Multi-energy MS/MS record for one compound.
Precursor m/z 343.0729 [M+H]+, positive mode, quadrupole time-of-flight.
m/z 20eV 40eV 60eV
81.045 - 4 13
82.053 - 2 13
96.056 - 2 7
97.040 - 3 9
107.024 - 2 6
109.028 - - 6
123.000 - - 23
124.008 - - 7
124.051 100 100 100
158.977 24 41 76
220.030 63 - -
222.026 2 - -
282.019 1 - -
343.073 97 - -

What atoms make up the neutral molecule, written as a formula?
C14H16Cl2N4O2
Give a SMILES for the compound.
Cn1cc(NC(=O)N(CCO)Cc2ccc(Cl)c(Cl)c2)cn1
